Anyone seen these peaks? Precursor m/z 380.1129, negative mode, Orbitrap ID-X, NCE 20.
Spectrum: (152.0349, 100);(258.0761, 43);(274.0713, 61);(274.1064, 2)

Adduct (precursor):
[M-H]-
Exact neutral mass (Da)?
381.1212
Formulas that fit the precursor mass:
C14H22ClF2N5OS (0.0 ppm), C12H18F3N7O2S (+1.8 ppm), C19H21F2NO3S (-2.2 ppm), C21H19NO6 (-2.8 ppm); 64 CHNOPSFCl formulas within 5 ppm
Anyone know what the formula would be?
C21H19NO6
Annotate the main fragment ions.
274.0713 C14H12NO5-; 258.0761 C14H12NO4-; 152.0349 C7H6NO3-
Rings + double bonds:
13
Superclass/class:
Benzenoids > Benzene and substituted derivatives > Phenylmethylamines
Compound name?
Lavendustin A
Can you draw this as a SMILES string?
O=C(O)c1cc(N(Cc2ccccc2O)Cc2cc(O)ccc2O)ccc1O
